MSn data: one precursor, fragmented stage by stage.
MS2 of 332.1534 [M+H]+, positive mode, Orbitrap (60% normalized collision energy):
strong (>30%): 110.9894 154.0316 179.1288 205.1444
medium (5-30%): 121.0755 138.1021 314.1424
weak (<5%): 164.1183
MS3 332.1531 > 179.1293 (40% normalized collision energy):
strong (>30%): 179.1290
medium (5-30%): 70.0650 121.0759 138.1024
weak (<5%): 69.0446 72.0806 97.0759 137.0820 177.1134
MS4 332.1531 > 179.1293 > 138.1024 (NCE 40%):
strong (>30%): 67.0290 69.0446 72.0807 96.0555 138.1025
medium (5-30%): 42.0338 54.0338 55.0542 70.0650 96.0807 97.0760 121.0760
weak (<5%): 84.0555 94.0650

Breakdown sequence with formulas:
C16H22N5OS+ -(C7H7NOS)-> C9H15N4+ -(C2H3N)-> C7H12N3+
Formula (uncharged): C16H21N5OS. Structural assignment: Cc1nc(NCCNC(=O)c2cccs2)cc(N2CCCC2)n1.
